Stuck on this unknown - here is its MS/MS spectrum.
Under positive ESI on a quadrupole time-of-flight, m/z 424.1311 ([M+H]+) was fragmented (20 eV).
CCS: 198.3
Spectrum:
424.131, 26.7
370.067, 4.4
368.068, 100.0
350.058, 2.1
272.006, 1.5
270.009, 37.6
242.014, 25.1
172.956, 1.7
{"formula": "C19H23Cl2N5O2", "smiles": "CC(C)(C)n1ncnc1CNC(=O)C1CCCN1C(=O)c1cc(Cl)ccc1Cl"}
